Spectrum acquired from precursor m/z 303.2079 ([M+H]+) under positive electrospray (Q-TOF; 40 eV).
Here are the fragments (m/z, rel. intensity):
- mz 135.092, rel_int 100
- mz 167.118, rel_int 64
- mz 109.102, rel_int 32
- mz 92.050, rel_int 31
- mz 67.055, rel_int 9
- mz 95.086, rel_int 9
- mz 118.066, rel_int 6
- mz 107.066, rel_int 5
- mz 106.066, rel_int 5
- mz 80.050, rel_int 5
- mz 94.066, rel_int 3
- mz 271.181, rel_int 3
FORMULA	C18H26N2O2
GROUPS	amide, methoxy, pyridine
NAME	2-{bicyclo[2.2.1]heptan-2-yl}-N-(2-methoxyethyl)-N-[(pyridin-2-yl)methyl]acetamide
SMILES	COCCN(Cc1ccccn1)C(=O)CC1CC2CCC1C2
